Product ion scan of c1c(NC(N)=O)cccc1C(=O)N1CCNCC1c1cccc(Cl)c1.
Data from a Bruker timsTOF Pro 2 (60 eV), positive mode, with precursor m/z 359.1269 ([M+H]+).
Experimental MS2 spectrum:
x=65.0389 | ab=5
x=80.0497 | ab=2
x=90.0340 | ab=42
x=92.0496 | ab=27
x=108.0447 | ab=7
x=118.0293 | ab=46
x=120.0448 | ab=4
x=135.0558 | ab=13
x=146.0243 | ab=100
x=163.0508 | ab=5
x=189.0666 | ab=10
